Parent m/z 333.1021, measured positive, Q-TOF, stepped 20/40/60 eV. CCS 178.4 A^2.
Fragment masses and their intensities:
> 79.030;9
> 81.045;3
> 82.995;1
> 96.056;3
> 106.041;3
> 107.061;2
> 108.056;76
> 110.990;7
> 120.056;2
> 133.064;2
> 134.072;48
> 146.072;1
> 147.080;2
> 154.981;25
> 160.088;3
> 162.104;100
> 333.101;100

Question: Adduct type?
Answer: [M+H]+
Question: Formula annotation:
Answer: C15H16N4O3S
Question: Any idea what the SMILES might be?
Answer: O=C(O)c1ccc(C(=O)NC2CCN(c3ncccn3)CC2)s1
